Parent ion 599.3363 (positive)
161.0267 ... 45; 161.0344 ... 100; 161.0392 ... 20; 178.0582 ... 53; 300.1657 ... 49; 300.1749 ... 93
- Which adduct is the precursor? [2M+H]+
- What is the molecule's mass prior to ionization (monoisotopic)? 299.1634
- MolecularFormula: C17H21N3O2
- Annotated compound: N-{bicyclo[3.3.1]nonan-9-yl}-5-hydroxy-1H-indazole-3-carboxamide
- Elucidated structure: O=C(NC1C2CCCC1CCC2)c1n[nH]c2ccc(O)cc12
- Instrument: Bruker timsTOF Pro 2
- Energy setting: 20/40/60 eV combined
- Collision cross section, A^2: 250.1
